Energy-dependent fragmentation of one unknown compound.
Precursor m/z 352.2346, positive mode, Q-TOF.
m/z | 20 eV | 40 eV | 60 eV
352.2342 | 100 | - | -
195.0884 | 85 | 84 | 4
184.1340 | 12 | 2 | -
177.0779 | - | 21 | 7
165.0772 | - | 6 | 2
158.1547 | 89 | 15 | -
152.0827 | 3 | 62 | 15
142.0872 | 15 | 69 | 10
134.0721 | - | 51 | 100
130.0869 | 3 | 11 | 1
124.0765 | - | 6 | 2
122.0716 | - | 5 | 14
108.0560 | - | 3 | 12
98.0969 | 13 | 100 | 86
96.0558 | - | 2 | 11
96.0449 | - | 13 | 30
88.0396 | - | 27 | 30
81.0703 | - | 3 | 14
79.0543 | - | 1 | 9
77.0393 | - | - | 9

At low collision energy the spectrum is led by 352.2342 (C17H30N5O3+); at high energy, 134.0721 (C7H8N3+) takes over.
1. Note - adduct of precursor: [M+H]+
2. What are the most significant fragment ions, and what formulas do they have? 195.0884 C8H11N4O2+, 184.1340 C10H18NO2+, 177.0779 C8H9N4O+, 158.1547 C9H20NO+, 152.0827 C7H10N3O+, 142.0872 C7H12NO2+, 134.0721 C7H8N3+, 122.0716 C6H8N3+
3. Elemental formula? C17H29N5O3
4. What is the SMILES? n1nc(CNC(=O)N2CCCC(OCCC)CC2)[nH]c1C1CCCO1
5. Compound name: N-{[5-(oxolan-2-yl)-4H-1,2,4-triazol-3-yl]methyl}-4-propoxyazepane-1-carboxamide
